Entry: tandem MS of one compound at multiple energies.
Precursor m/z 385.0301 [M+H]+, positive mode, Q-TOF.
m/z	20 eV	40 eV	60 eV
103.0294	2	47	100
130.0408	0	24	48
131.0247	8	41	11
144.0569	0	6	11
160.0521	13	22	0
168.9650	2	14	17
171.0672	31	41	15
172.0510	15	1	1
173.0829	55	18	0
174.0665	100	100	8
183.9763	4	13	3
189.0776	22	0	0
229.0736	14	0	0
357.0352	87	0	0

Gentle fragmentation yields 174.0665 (C9H8N3O+) as the main ion, while stronger fragmentation makes 103.0294 (C6H3N2+) the main ion.
FORMULA	C17H13BrN4O2
SMILES	N#Cc1ccc(C(=O)N2CCNC(=O)C2c2ccc(Br)cc2)nc1
